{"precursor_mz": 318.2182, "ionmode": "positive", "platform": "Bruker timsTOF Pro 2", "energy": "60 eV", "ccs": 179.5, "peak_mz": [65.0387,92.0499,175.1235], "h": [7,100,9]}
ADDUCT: [M+H]+
FORMULA: C18H27N3O2
SMILES: CC1CN(C(=O)C2CCCCN2Cc2cccnc2)CC(C)O1
